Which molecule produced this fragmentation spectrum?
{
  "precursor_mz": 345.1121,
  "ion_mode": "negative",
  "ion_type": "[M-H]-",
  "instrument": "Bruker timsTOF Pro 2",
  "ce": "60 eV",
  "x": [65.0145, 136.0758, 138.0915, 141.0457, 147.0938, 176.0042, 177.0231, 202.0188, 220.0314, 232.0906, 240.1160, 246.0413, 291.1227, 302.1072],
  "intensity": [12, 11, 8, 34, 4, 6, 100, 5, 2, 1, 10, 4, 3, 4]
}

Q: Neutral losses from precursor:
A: CHNO (isocyanic acid) to 302.1072
Q: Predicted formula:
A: C17H19ClN4O2
Q: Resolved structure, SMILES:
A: NC(=O)CC1CCN(C(=O)c2cc(-c3ccccc3Cl)[nH]n2)CC1
